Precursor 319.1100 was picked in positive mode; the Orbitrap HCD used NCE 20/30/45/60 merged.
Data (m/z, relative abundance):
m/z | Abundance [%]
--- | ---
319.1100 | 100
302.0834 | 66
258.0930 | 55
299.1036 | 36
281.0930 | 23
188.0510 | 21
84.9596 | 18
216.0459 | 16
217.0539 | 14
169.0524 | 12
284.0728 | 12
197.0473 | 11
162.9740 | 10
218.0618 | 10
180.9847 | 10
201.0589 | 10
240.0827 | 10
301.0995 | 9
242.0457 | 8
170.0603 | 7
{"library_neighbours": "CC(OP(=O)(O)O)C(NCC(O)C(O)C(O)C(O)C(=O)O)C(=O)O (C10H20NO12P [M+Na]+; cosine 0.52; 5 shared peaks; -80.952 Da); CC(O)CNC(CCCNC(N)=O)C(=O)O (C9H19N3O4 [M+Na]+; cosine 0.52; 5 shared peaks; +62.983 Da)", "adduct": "[M+H]+", "formula": "C16H15FN2O4", "fragments": "302.0834 C16H13FNO4+, 299.1036 C16H15N2O4+, 284.0728 C16H11FNO3+, 258.0930 C15H13FNO2+, 217.0539 C12H8FNO2+, 216.0459 C12H7FNO2+, 197.0473 C12H7NO2+, 188.0510 C11H7FNO+", "name": "Pazufloxacin", "smiles": "CC1COc2c(C3(N)CC3)c(F)cc3c(=O)c(C(=O)O)cn1c23"}
